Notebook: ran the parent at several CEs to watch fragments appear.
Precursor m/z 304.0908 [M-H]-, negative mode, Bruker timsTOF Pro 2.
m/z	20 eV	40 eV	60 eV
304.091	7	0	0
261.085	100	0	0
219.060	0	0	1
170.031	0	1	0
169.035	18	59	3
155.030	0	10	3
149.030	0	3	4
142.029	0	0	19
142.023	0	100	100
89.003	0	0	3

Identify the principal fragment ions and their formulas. 261.085 C14H11F2N2O-, 169.035 C8H5F2NO-
Which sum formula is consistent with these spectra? C15H13F2N3O2
Please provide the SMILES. O=C(NCc1cccnc1)NC1COc2cc(F)cc(F)c21
